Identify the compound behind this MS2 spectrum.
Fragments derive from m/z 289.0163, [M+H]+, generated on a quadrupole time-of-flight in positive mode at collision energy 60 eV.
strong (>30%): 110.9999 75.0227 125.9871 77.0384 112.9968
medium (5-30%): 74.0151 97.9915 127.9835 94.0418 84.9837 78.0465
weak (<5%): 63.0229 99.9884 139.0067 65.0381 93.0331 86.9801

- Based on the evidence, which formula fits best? C9H9ClN4O3S
- Annotated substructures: methoxy, aniline nitrogen, sulfonamide, benzene ring, aryl chloride
- SMILES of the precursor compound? COc1ccc(Cl)cc1S(=O)(=O)Nc1nc[nH]n1
